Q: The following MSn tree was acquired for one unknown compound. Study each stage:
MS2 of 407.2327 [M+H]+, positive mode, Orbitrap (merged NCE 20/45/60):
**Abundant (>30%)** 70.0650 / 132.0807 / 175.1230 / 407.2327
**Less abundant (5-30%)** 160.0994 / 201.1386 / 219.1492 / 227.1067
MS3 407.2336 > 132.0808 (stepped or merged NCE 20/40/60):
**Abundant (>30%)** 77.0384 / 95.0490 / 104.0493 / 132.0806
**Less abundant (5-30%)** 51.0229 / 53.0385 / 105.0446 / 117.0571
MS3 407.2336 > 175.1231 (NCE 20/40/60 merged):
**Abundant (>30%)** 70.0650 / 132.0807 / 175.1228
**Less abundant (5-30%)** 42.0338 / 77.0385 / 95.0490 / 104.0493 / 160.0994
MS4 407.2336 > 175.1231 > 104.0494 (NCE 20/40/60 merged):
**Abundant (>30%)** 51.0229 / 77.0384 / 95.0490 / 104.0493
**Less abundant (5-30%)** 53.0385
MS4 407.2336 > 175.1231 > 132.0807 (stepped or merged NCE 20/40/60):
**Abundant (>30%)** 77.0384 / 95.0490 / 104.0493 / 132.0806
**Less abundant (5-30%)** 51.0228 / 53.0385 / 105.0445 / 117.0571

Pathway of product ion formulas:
C25H31N2O3+ -(C16H21NO3)-> C9H10N+
C25H31N2O3+ -(C14H16O3)-> C11H15N2+ -(C4H9N)-> C7H6N+
C25H31N2O3+ -(C14H16O3)-> C11H15N2+ -(C2H5N)-> C9H10N+
- Which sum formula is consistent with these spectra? C25H30N2O3
- Any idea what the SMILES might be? OC(COc1ccc2oc3c(c2c1)CCCC3)CN1CCN(c2ccccc2)CC1
- What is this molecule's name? 1-(4-phenyl-1-piperazinyl)-3-(6,7,8,9-tetrahydrodibenzo[b,d]furan-2-yloxy)-2-propanol
